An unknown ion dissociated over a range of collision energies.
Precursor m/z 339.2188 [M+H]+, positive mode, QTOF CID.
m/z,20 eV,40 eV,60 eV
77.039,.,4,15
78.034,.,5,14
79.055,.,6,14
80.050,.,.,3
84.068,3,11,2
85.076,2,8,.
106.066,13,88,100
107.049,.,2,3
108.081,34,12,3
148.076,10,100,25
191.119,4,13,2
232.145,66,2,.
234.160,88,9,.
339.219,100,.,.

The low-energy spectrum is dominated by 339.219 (C20H27N4O+), the high-energy spectrum by 106.066 (C7H8N+).
1. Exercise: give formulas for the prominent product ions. 234.160 C13H20N3O+, 232.145 C13H18N3O+, 191.119 C11H15N2O+, 148.076 C9H10NO+, 108.081 C7H10N+, 106.066 C7H8N+, 84.068 C4H8N2+, 79.055 C6H7+
2. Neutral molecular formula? C20H26N4O
3. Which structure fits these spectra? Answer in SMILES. CC(=O)Nc1cccc(CN2CCN(C(C)c3cccnc3)CC2)c1
4. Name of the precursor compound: N-[3-({4-[1-(pyridin-3-yl)ethyl]piperazin-1-yl}methyl)phenyl]acetamide
